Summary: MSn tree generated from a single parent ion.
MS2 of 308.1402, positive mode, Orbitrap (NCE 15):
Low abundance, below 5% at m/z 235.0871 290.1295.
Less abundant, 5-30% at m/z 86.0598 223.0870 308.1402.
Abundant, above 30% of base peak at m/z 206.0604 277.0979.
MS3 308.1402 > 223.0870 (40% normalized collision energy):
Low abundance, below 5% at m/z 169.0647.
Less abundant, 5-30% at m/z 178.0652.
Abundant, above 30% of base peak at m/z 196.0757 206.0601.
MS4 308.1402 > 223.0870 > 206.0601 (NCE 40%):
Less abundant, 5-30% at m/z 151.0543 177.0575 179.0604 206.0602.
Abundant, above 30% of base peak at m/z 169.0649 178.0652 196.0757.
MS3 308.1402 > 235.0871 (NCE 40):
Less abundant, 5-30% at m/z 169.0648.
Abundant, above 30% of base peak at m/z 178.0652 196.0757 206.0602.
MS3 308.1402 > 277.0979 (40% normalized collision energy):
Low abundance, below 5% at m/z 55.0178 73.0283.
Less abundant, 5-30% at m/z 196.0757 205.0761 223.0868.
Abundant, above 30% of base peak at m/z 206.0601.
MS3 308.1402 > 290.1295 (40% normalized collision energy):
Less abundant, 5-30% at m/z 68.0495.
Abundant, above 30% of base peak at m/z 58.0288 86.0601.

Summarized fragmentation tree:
C18H18N3O2+ -(C4H7NO)-> C14H11N2O+ -(H3N)-> C14H8NO+
C18H18N3O2+ -(C3H7NO)-> C15H11N2O+
C18H18N3O2+ -(CH5N)-> C17H13N2O2+
C18H18N3O2+ -(H2O)-> C18H16N3O+
1. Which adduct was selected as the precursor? [M+H]+
2. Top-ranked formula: C18H17N3O2
3. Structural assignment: CNC(=O)CCNC(=O)c1ccccc1-c1ccccc1C#N
